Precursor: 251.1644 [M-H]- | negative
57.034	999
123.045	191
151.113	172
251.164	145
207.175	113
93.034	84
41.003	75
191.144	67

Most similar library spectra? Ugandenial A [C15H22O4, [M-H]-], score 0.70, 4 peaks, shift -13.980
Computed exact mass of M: 252.1725
Proposed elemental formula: C15H24O3
Formula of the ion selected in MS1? C15H23O3-
What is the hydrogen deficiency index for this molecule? 4
Functional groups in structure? carboxylic acid, ketone
Connectivity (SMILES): C=C(C=CC(CCC(=O)O)C(C)C)CCC(C)=O
Which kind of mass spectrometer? Orbitrap ID-X, MSn scans merged into one pseudo-MS2
Which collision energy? stepped or merged NCE 20/30/40/60
